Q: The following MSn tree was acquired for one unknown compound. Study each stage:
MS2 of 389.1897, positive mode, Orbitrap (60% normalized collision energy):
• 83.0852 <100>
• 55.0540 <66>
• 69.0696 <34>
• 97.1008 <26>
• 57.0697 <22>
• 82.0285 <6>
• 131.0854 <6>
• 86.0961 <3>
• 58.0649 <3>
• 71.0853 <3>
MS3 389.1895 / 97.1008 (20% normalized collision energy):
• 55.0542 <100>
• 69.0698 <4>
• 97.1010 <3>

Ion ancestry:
C21H29N2O3S+, minus C14H16N2O3S gives C7H13+
Precursor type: [M+H]+
From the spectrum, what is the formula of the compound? C21H28N2O3S
Proposed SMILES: CCCCC1CCC(C(=O)NNS(=O)(=O)c2ccc3ccccc3c2)CC1
